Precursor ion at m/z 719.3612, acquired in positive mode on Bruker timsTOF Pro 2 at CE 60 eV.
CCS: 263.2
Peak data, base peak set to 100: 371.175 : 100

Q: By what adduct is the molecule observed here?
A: [2M+Na]+
Q: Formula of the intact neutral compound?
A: C19H25FN2O3
Q: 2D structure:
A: CCOC1CCN(C(=O)NC(C)c2oc3ccc(F)cc3c2C)CC1
